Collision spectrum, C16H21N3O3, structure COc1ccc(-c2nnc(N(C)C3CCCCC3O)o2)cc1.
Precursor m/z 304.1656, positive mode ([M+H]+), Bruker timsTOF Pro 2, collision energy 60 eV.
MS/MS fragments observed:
77.0391, int 0.28 = C6H5+ | 79.0546, int 0.17 = C6H7+ | 81.0703, int 0.19 = C6H9+ | 90.0343, int 0.15 | 92.0262, int 0.11 = C4H2N3+ | 103.0420, int 0.36 | 105.0452, int 0.03 | 107.0494, int 0.05 = C7H7O+ | 118.0290, int 0.07 | 133.0499, int 1.00 | 135.0464, int 0.05 | 148.0632, int 0.16 = C8H8N2O+ | 149.0706, int 0.07 = C8H9N2O+
Ion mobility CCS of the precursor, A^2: 173.8
